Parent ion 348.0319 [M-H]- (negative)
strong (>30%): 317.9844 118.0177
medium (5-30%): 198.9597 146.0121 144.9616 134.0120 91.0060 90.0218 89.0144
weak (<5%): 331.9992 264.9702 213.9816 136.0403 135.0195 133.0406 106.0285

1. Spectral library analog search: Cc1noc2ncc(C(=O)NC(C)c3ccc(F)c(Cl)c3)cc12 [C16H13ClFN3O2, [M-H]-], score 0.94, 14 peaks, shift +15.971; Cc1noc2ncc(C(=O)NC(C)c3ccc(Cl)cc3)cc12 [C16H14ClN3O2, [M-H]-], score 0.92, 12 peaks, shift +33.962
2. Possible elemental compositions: C14H11F4NO3S (-1.1 ppm), C16H13Cl2N3O2 (+2.0 ppm), C22H8ClN3 (-4.3 ppm), C9H7ClF3N9O (-6.4 ppm), C10H12ClN5O7 (-9.6 ppm); 118 CHNOPSFCl formulas within 10 ppm
3. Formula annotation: C16H13Cl2N3O2
4. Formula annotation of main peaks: 317.9844 C14H6Cl2N3O2-; 198.9597 C8H3Cl2NO-; 144.9616 C6H3Cl2-
5. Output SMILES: Cc1noc2ncc(C(=O)NC(C)c3ccc(Cl)c(Cl)c3)cc12
6. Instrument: Bruker timsTOF Pro 2
7. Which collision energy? 40 eV
8. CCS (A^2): 183.2
